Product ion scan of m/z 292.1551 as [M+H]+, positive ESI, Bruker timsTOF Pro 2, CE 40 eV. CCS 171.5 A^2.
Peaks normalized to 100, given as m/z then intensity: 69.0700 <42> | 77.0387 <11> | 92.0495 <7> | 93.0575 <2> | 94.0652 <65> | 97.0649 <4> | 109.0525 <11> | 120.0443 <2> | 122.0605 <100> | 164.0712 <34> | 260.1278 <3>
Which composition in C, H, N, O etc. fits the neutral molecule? C16H21NO4
Q: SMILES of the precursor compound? COC(=O)CCOc1ccc(NC(=O)C2CCCC2)cc1
Name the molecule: methyl 3-(4-cyclopentaneamidophenoxy)propanoate
